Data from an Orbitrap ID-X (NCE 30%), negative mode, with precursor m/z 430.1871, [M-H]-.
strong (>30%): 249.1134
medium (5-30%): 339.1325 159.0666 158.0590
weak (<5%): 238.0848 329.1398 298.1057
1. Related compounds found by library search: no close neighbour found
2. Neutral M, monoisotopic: 431.1957
3. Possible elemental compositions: C14H26ClF4N9 (+1.8 ppm), C16H32ClF2N5O2S (+2.4 ppm), C24H25N5O3 (-3.2 ppm), C13H31Cl2N9O3 (+3.9 ppm), C17H30F4N3O3P (-4.0 ppm); 58 CHNOPSFCl formulas within 5 ppm
4. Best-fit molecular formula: C24H25N5O3
5. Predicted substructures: amide; methoxy; benzene ring; pyrimidine
6. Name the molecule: 2-{4-BENZYL-5-METHYL-7-OXO-2-PHENYL-4H,7H-[1,2,4]TRIAZOLO[1,5-A]PYRIMIDIN-6-YL}-N-(2-METHOXYETHYL)ACETAMIDE
7. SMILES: c1ccccc1-c1nc2n(Cc3ccccc3)c(C)c(CC(=O)NCCOC)c(=O)n2n1
